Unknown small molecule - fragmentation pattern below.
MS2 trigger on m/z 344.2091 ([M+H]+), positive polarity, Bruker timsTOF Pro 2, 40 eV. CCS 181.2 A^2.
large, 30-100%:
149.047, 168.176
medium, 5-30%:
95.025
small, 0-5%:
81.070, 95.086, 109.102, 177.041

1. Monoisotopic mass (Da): 343.2008
2. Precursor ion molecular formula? C18H26N5O2+
3. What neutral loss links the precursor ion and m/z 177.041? C11H21N
4. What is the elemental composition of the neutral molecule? C18H25N5O2
5. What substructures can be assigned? amide, piperidine, pyrazole
6. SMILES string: C1CCCCC2(C1)CCCN(C(=O)Cn1ncn3nccc3c1=O)C2
